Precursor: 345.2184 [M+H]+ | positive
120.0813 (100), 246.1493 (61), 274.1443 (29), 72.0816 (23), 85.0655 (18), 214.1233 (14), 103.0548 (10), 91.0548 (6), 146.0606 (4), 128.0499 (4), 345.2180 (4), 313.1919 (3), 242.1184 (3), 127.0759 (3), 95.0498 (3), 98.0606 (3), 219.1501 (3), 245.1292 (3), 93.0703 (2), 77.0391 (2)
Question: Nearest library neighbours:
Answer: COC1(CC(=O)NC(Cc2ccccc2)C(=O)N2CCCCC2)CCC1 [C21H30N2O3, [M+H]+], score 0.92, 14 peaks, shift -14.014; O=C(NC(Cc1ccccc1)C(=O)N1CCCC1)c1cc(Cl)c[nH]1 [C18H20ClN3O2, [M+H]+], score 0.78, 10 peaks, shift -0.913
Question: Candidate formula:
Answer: C20H28N2O3
Question: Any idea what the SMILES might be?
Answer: COC1(CC(=O)NC(Cc2ccccc2)C(=O)N2CCCC2)CCC1
Question: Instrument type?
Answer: Bruker timsTOF Pro 2
Question: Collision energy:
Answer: stepped 20/40/60 eV
